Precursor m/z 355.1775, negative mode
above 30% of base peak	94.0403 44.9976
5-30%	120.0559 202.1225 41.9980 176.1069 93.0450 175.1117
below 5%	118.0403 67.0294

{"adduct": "[M+HCOO]-", "candidate_formulas": "C18H22N4O (-0.2 ppm), C8H20F2N10O (+1.1 ppm), C10H26N6O3S (+1.9 ppm), C15H23FN4O2 (-3.9 ppm), C11H19FN10 (+4.8 ppm); 12 CHNOPSFCl formulas within 5 ppm", "formula": "C18H22N4O", "smiles": "CC(C)(C)c1ccc(C(=O)N2CC(Nc3ccncn3)C2)cc1", "instrument": "Orbitrap ID-X", "collision_energy": "NCE 60"}
